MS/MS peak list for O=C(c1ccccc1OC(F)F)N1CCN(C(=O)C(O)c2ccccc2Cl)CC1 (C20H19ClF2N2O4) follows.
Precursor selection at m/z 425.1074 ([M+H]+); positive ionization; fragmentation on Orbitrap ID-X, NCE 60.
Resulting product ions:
High, over 30%: m/z 123.0241, 171.0252
Mid, 5 to 30%: m/z 121.0284, 123.0349, 125.0153, 240.0831
Low, up to 5%: m/z 70.0651, 113.0397, 115.0666
